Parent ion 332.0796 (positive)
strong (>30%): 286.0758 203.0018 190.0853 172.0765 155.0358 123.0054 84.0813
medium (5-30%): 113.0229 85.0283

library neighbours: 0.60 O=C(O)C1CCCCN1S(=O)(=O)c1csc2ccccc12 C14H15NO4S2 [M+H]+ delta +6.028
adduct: [M+H]+
formula: C13H17NO7S
neutral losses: CH2O2 (formic acid (or H2O + CO)) to 286.0758
diagnostic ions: 84.0813 = tetrahydropyridinium (piperidine type)
smiles: COC(=O)c1cc(S(=O)(=O)N2CCCCC2C(=O)O)oc1C
instrument: Bruker timsTOF Pro 2
collision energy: 40 eV
ccs: 183.4
